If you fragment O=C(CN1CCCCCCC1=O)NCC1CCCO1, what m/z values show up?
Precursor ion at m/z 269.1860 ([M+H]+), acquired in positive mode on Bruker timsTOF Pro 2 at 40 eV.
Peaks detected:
70.067 = 72; 81.070 = 80 "C6H9+"; 84.083 = 82; 95.083 = 86; 96.081 = 73 "C6H10N+"; 99.080 = 125 "C6H11O+"; 112.112 = 456 "C7H14N+"; 140.108 = 999 "C8H14NO+"
